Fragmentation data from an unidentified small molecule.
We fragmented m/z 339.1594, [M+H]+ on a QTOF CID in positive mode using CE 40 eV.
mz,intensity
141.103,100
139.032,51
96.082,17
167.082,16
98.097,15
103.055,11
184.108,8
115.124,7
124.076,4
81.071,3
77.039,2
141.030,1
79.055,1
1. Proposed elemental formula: C16H23ClN4O2
2. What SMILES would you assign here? CC(NC(=O)N1CCCC(CNC(N)=O)C1)c1cccc(Cl)c1
3. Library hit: 3-[(carbamoylamino)methyl]-N-[1-(3-chlorophenyl)ethyl]piperidine-1-carboxamide
